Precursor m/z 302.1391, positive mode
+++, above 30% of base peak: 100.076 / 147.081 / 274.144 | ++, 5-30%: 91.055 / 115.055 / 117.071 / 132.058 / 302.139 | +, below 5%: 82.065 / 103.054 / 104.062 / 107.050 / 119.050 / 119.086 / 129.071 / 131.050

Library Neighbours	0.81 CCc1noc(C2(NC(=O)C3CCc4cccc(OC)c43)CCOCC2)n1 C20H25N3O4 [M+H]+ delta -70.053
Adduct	[M+H-NH3]+
Neutral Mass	318.1580
Formula	C17H22N2O4
Neutral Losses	CO (carbon monoxide) to 274.144
Smiles	COc1ccc2c(c1)C(C(=O)N1CCOC(C)C1C(N)=O)CC2
Instrument	Bruker timsTOF Pro 2
Collision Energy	stepped 20/40/60 eV
Ccs	166.9
